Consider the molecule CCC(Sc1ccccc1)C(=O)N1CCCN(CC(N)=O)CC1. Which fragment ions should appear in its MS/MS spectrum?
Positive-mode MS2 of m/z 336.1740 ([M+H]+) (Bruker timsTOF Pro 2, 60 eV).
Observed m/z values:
'65.0385': 8 [C5H5+] | '70.0652': 11 [C4H8N+] | '73.0113': 7 [C3H5S+] | '91.0548': 6 | '109.0110': 100 [C6H5S+] | '111.0074': 5 | '112.0759': 8 [C6H10NO+] | '113.1080': 23 [C6H13N2+] | '115.0538': 7 | '117.0691': 9 | '123.0268': 43 [C7H7S+] | '149.0422': 23 [C9H9S+]
